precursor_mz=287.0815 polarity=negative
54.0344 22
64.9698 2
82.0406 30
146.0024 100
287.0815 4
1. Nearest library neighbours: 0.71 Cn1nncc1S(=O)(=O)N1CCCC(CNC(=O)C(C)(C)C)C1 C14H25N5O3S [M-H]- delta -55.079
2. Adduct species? [M-H]-
3. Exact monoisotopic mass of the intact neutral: 288.0892
4. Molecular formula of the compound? C10H16N4O4S
5. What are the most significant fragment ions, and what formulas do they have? 146.0024 C3H4N3O2S-, 82.0406 C3H4N3-, 54.0344 C3H4N-
6. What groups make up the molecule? carboxylic acid; sulfonamide; pyrrolidine
7. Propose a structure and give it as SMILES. Cn1nncc1S(=O)(=O)N1CCC(C)(C)C1C(=O)O
8. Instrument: Orbitrap ID-X
9. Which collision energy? NCE 30
